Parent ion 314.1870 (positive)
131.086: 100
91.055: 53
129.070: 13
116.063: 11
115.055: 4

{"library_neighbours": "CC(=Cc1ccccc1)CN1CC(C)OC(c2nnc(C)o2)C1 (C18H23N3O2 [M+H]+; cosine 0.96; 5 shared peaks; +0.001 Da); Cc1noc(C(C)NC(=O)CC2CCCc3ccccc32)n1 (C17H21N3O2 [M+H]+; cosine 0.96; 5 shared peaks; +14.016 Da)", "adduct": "[M+H]+", "neutral_mass": "313.1790", "formula": "C18H23N3O2", "groups": "tertiary amine; benzene ring; morpholine", "smiles": "CCc1nnc(C2CN(CC(C)=Cc3ccccc3)CCO2)o1", "instrument": "Bruker timsTOF Pro 2", "collision_energy": "40 eV", "ccs": "180.4"}
